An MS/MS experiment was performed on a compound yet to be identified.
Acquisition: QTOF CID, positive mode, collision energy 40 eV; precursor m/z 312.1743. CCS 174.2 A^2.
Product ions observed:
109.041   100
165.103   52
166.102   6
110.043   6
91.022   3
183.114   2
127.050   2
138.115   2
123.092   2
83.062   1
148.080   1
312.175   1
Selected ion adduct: [M+H]+. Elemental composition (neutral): C15H25N3O2S. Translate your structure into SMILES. Cc1c(C(=O)N2CC(C)S(=O)C(C)C2)cnn1CC(C)C.
